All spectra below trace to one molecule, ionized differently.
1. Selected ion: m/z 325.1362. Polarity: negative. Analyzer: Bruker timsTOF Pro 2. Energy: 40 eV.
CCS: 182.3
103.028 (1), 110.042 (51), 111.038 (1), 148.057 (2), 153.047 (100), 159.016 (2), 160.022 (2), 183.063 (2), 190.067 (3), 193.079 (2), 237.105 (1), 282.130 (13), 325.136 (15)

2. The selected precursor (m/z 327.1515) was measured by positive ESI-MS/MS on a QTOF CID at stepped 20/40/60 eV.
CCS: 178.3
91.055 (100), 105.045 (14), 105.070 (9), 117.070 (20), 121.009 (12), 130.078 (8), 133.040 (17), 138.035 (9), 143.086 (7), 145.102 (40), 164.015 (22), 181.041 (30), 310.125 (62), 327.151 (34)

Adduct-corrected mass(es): 326.1435 from 325.1362 as [M-H]-; 326.1442 from 327.1515 as [M+H]+.
formula	C19H19FN2O2
fragments	from the [M+H]+ precursor, 310.125 C19H17FNO2+, 181.041 C8H6FN2O2+, 164.015 C8H3FNO2+, 117.070 C9H9+, 91.055 C7H7+
smiles	c1(NC(=O)C(Cc2ccccc2)C2CC2)ccc(F)c(C(N)=O)c1
